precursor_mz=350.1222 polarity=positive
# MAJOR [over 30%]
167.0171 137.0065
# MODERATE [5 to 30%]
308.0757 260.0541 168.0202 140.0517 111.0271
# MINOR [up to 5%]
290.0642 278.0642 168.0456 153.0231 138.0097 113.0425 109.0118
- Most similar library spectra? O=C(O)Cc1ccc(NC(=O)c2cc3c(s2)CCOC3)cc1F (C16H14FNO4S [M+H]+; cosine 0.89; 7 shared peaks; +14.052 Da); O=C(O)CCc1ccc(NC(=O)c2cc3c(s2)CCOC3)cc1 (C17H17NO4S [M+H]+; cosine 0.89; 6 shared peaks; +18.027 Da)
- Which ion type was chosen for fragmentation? [M+H]+
- Possible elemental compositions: C16H14F3N5O (-0.3 ppm), C18H20FNO3S (+0.4 ppm), C11H24ClNO9 (+2.8 ppm), C11H17F2N7O2S (+4.8 ppm), C14H16FN7OS (+8.1 ppm); 77 CHNOPSFCl formulas within 10 ppm
- What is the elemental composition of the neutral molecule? C18H20FNO3S
- Peak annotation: 308.0757 C15H15FNO3S+, 290.0642 C15H13FNO2S+, 260.0541 C14H11FNOS+, 140.0517 C7H10NS+
- What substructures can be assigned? amide; methoxy; benzene ring; thiophene; aryl fluoride
- Canonical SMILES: COc1ccc(N(C(=O)c2cc3c(s2)CCOC3)C(C)C)cc1F
- Which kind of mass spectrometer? Bruker timsTOF Pro 2
- Which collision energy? 40 eV
- Collision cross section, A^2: 264.4
